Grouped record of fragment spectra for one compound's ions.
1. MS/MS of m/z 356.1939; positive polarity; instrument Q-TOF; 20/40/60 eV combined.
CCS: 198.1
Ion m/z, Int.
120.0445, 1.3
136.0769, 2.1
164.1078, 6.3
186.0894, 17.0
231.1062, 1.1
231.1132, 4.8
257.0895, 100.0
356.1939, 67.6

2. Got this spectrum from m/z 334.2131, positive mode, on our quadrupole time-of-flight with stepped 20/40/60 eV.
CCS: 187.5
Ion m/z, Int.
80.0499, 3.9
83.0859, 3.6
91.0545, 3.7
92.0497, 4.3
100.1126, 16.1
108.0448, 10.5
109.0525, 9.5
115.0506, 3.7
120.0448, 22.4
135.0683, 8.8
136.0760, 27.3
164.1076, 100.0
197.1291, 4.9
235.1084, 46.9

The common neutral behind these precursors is 333.2047 from 356.1939 as [M+Na]+; 333.2058 from 334.2131 as [M+H]+.
Q: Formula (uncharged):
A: C18H27N3O3
Q: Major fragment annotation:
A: from the [M+H]+ precursor, 235.1084 C12H15N2O3+, 164.1076 C10H14NO+, 136.0760 C8H10NO+, 120.0448 C7H6NO+, 100.1126 C6H14N+
Q: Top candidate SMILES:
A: c1(OCC)ccccc1NC(C)C(=O)NC(=O)NC1CCCCC1
